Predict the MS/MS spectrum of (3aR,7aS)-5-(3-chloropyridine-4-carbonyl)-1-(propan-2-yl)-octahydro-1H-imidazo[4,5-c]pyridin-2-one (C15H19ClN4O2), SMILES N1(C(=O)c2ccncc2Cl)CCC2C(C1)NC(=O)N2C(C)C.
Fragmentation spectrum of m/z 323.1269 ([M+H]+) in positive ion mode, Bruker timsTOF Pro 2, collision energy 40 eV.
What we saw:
82.066 43 C5H8N+
111.996 112 C5H3ClN+
114.011 84 C5H5ClN+
125.071 48 C6H9N2O+
139.990 999 C6H3ClNO+
209.048 29 C10H10ClN2O+
221.048 46 C11H10ClN2O+
264.054 75 C12H11ClN3O2+
281.080 159 C12H14ClN4O2+
Ion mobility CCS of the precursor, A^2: 173.2
